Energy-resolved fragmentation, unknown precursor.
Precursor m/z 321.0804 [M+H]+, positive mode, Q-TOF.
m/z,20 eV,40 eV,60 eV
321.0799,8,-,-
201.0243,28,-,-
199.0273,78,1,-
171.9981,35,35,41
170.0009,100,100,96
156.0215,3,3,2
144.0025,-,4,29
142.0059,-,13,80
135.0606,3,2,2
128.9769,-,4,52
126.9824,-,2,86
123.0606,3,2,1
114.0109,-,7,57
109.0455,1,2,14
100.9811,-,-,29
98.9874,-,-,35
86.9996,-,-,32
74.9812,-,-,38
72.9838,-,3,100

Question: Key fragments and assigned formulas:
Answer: 199.0273 C8H8ClN2O2+, 170.0009 C7H5ClNO2+, 142.0059 C6H5ClNO+, 126.9824 C5H2ClNO+, 114.0109 C5H5ClN+, 109.0455 C7H6F+
Question: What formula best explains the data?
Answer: C16H14ClFN2O2
Question: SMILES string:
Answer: COc1ncc(C(=O)N2CCC2c2cccc(F)c2)cc1Cl
